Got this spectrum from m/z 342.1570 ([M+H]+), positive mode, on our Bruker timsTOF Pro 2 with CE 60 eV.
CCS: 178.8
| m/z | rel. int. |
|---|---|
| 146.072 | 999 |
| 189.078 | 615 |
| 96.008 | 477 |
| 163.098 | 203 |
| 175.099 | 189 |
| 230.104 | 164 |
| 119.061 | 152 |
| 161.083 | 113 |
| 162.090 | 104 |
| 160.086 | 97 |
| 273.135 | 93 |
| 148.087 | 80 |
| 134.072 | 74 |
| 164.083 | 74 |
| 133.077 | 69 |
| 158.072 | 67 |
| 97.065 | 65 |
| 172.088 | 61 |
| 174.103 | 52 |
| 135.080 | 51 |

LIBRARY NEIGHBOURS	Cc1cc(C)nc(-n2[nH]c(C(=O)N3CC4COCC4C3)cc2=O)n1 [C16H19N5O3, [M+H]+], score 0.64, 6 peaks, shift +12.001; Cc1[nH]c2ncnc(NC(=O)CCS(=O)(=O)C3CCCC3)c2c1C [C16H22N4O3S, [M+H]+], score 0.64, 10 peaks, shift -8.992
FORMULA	C17H19N5O3
FRAGMENTS	189.078 C9H9N4O+; 175.099 C9H11N4+; 163.098 C8H11N4+; 146.072 C8H8N3+; 96.008 C4H2NO2+
SMILES	Cc1c(C)n(CC2CCCO2)c2ncnc(NC(=O)c3cocn3)c12
